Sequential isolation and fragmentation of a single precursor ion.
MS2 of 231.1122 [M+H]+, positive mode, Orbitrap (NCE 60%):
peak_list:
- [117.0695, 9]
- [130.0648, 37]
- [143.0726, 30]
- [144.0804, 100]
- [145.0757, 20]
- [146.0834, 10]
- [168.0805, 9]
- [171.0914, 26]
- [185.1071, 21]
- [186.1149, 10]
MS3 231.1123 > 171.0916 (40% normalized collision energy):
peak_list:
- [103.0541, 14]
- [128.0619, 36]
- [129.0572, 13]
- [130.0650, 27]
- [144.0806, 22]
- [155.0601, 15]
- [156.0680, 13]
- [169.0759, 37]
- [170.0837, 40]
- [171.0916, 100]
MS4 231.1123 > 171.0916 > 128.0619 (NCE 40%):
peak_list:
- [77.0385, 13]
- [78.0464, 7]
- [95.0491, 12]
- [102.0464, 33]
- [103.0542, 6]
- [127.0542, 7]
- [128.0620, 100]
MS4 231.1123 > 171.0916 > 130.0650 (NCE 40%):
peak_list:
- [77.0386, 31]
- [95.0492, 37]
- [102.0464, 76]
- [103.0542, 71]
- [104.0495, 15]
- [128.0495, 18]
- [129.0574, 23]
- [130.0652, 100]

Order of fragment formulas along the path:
C13H15N2O2+ -(C2H4O2)-> C11H11N2+ -(CH3N2)-> C10H8+
C13H15N2O2+ -(C2H4O2)-> C11H11N2+ -(C2H3N)-> C9H8N+
formula	C13H14N2O2
smiles	Cc1cc(C)n(-c2ccc(CC(=O)O)cc2)n1
